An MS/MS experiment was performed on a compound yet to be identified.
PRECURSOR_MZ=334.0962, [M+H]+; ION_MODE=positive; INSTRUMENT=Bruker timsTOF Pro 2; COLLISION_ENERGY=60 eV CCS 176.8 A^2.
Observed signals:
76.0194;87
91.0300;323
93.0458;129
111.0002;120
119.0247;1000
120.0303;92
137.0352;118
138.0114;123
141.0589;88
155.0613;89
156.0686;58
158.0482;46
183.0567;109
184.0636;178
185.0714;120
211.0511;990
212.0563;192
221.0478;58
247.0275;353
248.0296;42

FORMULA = C16H16ClN3O3
SMILES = O=C(Nc1ccnc(Oc2ccccc2Cl)c1)N1CCC1CO
NAME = N-[2-(2-chlorophenoxy)pyridin-4-yl]-2-(hydroxymethyl)azetidine-1-carboxamide
